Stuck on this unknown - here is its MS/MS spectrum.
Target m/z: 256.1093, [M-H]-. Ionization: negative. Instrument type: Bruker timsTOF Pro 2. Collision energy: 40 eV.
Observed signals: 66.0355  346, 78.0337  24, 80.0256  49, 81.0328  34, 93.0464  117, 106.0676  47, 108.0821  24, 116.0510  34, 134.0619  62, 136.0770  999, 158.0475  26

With [M-H]- as the ion type, we get M = 256.1093 + 1.0073 = 257.1166.
Elemental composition C14H15N3O2 (+0.6 ppm, RDBE 9), picked from 17 formulas within 10 ppm.
Interpreting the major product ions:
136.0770 C8H10NO-, loss of C6H4N2O
134.0619 C8H8NO-, loss of C6H6N2O
116.0510 C8H6N-, loss of C6H8N2O2
106.0676 C7H8N-, loss of C7H6N2O2
93.0464 C5H5N2-, loss of C9H9NO2
66.0355 C4H4N-, loss of C10H10N2O2
These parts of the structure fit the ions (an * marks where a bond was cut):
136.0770 *N1CCCC1c1ccco1
134.0619 *N1CCCC1c1ccco1
93.0464 *Nc1ccncc1
66.0355 *C1CCCN1*
The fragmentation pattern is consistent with O=C(Nc1ccncc1)N1CCCC1c1ccco1, formula C14H15N3O2.
